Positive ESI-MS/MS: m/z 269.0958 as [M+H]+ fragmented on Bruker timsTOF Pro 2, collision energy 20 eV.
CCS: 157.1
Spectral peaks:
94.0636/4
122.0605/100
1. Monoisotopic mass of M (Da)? 268.0882
2. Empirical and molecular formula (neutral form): C12H16N2O3S
3. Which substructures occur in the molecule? carboxylic acid; amide; thioether
4. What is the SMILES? Cn1c(C)ccc1C(=O)NC1(C(=O)O)CCSC1
